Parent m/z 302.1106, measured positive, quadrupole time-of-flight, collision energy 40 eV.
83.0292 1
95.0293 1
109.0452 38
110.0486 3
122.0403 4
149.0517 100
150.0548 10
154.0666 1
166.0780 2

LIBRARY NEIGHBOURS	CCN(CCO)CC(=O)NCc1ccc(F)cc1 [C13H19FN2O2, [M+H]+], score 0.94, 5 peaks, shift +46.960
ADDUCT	[M+H]+
NEUTRAL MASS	301.1027
FORMULA	C16H13F2N3O
DIAGNOSTIC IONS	109.0452 = fluorobenzyl
NAME	N-[(5-fluoro-1H-1,3-benzodiazol-2-yl)methyl]-2-(2-fluorophenyl)acetamide
SMILES	O=C(Cc1ccccc1F)NCc1nc2cc(F)ccc2[nH]1
